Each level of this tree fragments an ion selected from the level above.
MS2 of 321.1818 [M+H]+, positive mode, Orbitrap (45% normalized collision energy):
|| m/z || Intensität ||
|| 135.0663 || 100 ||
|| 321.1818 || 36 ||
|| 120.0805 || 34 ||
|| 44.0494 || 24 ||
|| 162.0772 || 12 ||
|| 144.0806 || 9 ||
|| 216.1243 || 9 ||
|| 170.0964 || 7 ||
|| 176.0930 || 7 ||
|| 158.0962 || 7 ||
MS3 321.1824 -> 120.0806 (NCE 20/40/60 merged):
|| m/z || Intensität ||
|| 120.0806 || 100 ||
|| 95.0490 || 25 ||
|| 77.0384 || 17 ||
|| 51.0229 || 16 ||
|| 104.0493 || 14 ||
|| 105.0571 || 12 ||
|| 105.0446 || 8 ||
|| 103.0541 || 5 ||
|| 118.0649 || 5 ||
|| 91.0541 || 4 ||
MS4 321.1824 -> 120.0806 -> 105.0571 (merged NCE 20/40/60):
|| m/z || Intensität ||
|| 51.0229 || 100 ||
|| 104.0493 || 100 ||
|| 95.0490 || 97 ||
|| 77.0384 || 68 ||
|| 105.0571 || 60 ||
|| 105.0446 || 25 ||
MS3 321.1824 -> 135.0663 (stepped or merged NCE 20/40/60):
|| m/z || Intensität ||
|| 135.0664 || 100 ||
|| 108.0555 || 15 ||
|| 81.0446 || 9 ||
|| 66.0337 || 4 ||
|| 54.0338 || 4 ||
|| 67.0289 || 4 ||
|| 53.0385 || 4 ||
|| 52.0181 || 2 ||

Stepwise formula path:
C18H21N6+ -(C10H11N5)-> C8H10N+ -(CH3)-> C7H7N+
C18H21N6+ -(C12H14N2)-> C6H7N4+
Formula: C18H20N6
Smiles: Cn1ncc2c(N3CC4CN(c5ccccc5)CC4C3)ncnc21
